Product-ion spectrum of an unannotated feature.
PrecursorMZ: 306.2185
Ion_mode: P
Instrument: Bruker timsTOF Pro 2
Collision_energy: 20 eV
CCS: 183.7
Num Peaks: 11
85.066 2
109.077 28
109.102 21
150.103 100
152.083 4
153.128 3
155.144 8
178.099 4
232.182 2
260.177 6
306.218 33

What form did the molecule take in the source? [M+H]+. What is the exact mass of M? 305.2103. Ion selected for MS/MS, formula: C17H28N3O2+. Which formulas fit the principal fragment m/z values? 155.144 C10H19O+; 150.103 C8H12N3+; 109.102 C8H13+. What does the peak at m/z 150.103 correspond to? C8H12N3+. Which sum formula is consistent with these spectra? C17H27N3O2. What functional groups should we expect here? amide; pyrimidine. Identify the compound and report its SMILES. CCOC1CC(N(C)C(=O)c2ccnc(C)n2)C1(CC)CC. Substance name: N-(3-ethoxy-2,2-diethylcyclobutyl)-N,2-dimethylpyrimidine-4-carboxamide.
